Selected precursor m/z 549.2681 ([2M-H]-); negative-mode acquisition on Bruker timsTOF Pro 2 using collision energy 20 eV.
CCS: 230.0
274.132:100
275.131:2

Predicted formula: C13H17N5O2
Peak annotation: 274.132 C13H16N5O2-
Ring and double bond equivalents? 8
